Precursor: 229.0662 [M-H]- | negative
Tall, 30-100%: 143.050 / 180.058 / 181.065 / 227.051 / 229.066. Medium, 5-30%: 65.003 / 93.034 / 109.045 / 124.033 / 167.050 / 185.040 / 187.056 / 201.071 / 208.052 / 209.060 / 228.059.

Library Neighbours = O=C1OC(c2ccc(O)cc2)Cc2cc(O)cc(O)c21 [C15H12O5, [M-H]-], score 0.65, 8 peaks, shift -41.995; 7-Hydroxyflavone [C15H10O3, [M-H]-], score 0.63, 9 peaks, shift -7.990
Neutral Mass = 230.0743
Candidate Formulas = C17H10O (+1.4 ppm), C9H11F5O (+2.0 ppm), C7H8F2N6O (+3.1 ppm), C14H11FO2 (-3.6 ppm), C6H13ClF2N4O (-4.9 ppm); 9 CHNOPSFCl formulas within 5 ppm
Formula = C14H11FO2
Precursor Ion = C14H10FO2-
Fragments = 209.060 C14H9O2-; 201.071 C13H10FO-; 181.065 C13H9O-; 109.045 C7H6F-; 93.034 C6H5O-
Neutral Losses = FH (hydrogen fluoride) to 209.060, CO (carbon monoxide) to 201.071
Smiles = Oc1ccc(C=Cc2cc(O)cc(F)c2)cc1
Instrument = Orbitrap ID-X
Collision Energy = 45% (normalized)
